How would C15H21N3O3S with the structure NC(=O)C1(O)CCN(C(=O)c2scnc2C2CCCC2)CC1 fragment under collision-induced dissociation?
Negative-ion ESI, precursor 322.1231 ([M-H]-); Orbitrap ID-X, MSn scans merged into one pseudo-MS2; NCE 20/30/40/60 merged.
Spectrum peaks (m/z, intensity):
41.9983 999 CNO-
96.0039 111 C5H4S-
125.0429 546
152.0538 85 C8H10NS-
195.0589 229 C9H11N2OS-
322.1221 603 C15H20N3O3S-
